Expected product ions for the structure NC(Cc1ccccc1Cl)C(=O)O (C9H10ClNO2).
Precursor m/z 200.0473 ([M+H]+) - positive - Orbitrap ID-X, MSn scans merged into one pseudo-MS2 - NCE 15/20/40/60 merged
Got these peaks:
154.0418=100 C8H9ClN+ | 119.0729=57 C8H9N+ | 118.0651=42 C8H8N+ | 91.0541=34 C7H7+ | 200.0474=13 C9H11ClNO2+ | 65.0385=10 | 104.0494=6 | 117.0573=6 C8H7N+ | 102.0463=3 C8H6+ | 92.0620=2 C7H8+
